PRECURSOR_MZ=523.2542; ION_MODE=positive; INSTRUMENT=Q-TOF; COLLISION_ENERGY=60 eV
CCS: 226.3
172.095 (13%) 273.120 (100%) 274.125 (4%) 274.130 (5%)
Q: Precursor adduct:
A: [2M+Na]+
Q: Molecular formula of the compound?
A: C13H18N2O3
Q: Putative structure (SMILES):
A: COCCN(C(=O)c1ncoc1C1CC1)C1CC1
Q: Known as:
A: N,5-dicyclopropyl-N-(2-methoxyethyl)-1,3-oxazole-4-carboxamide
